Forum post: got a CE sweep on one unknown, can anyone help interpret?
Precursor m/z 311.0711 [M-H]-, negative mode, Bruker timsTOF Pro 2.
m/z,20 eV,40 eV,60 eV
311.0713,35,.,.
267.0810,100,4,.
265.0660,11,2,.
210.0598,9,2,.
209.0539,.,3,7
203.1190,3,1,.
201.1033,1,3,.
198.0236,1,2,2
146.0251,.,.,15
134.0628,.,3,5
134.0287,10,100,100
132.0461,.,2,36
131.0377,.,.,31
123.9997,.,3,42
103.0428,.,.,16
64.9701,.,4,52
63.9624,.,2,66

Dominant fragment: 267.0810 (C12H15N2O3S-) at low energy, 134.0287 (C4H8NO2S-) at high energy.
Formula: C13H16N2O5S
What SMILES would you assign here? O=C(O)CNC(=O)c1cccc(S(=O)(=O)NCC2CC2)c1
Compound: 2-({3-[(cyclopropylmethyl)sulfamoyl]phenyl}formamido)acetic acid
